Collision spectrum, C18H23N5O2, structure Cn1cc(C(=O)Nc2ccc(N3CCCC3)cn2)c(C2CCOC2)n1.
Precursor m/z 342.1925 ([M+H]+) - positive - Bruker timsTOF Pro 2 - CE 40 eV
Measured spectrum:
{92.050, 219} C6H6N+;
{95.061, 104} C5H7N2+;
{106.066, 43} C7H8N+;
{118.053, 42} C7H6N2+;
{123.056, 115} C6H7N2O+;
{123.093, 301} C7H11N2+;
{133.077, 900} C8H9N2+;
{147.092, 122} C9H11N2+;
{151.087, 999} C8H11N2O+;
{161.072, 96} C9H9N2O+;
{164.118, 41} C9H14N3+;
{176.119, 37};
{179.082, 236} C9H11N2O2+;
{190.098, 44} C10H12N3O+;
{280.155, 59} C16H18N5+;
{324.182, 197} C18H22N5O+
CCS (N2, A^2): 183.4
